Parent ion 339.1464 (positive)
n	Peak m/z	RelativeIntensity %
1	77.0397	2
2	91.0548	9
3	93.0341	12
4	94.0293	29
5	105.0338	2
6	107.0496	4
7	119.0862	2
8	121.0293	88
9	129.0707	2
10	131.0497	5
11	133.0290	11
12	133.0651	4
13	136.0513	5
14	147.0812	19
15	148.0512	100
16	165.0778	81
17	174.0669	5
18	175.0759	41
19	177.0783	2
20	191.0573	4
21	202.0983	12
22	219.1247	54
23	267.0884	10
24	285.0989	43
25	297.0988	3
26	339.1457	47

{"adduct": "[M+H]+", "neutral_mass": "338.1379", "formula": "C18H18N4O3", "smiles": "O=C(NCc1nc(-c2ccco2)n[nH]1)c1ccccc1OCC1CC1", "instrument": "Bruker timsTOF Pro 2", "collision_energy": "stepped 20/40/60 eV"}
